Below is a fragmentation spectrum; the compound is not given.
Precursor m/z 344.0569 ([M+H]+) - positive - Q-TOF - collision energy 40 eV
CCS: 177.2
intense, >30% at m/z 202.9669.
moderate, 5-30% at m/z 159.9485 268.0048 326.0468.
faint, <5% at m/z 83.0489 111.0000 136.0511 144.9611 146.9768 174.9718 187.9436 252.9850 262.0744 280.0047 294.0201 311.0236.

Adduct [M+H]+ -> M = 344.0569 - 1.0073 = 343.0496 Da
Accurate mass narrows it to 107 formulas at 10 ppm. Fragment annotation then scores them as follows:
C9H12ClF2N5O5 +0.4 ppm, 84%
C14H15Cl2N3O3 +1.7 ppm, 94%
C13H15ClN3O4P +2.2 ppm, 91%
C7H16F3N3O5S2 +3.7 ppm, 84%
Fragment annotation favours C14H15Cl2N3O3, with a +1.7 ppm error and RDBE of 8.
Observed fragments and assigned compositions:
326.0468 C14H14Cl2N3O2+, loss of water (H2O)
268.0048 C11H8Cl2N3O+, loss of C3H8O2
202.9669 C8H5Cl2O2+, loss of C6H11N3O
144.9611 C6H3Cl2+, loss of C8H13N3O3
136.0511 C6H6N3O+, loss of C8H10Cl2O2
Cleavage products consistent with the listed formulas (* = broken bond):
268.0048 *Cn1ccc(NC(=O)c2cc(Cl)c(Cl)cc2*)n1
202.9669 *C(=O)c1cc(Cl)c(Cl)cc1OC
144.9611 *c1cc(Cl)c(Cl)cc1*
136.0511 *CCn1ccc(NC(*)=O)n1
Top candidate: 4,5-dichloro-2-methoxy-N-[1-(2-methoxyethyl)-1H-pyrazol-3-yl]benzamide, C14H15Cl2N3O3, SMILES COCCn1ccc(NC(=O)c2cc(Cl)c(Cl)cc2OC)n1
